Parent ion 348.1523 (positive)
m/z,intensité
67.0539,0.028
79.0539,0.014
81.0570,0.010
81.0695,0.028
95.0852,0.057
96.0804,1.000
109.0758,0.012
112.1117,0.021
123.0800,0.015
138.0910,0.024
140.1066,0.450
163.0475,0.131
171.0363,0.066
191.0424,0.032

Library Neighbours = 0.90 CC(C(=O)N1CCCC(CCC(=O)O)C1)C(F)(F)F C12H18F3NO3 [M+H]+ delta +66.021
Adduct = [M+H]+
Formula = C15H20F3N3O3
Fragments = 191.0424 C7H6F3N2O+, 171.0363 C7H5F2N2O+, 163.0475 C6H6F3N2+, 140.1066 C8H14NO+, 96.0804 C6H10N+, 95.0852 C7H11+
Smiles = Cn1nc(C(F)(F)F)cc1CC(=O)N1CCCC(CCC(=O)O)C1
Instrument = Orbitrap ID-X
Collision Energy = 60% (normalized)
